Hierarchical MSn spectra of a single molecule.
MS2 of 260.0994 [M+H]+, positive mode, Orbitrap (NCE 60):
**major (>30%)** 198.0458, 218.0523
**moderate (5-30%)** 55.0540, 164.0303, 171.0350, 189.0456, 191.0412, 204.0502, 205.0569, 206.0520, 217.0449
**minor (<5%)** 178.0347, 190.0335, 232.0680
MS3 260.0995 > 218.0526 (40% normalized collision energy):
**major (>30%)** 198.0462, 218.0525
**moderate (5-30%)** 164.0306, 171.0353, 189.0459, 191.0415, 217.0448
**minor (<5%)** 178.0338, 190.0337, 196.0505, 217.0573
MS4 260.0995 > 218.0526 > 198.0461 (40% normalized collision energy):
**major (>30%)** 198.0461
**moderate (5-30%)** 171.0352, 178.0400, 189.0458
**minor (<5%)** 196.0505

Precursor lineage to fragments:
C14H12F2N3+ -(C3H6)-> C11H6F2N3+ -(FH)-> C11H5FN3+
1. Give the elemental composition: C14H11F2N3
2. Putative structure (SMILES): N#Cc1cnc2c(F)cc(F)cc2c1N1CCCC1
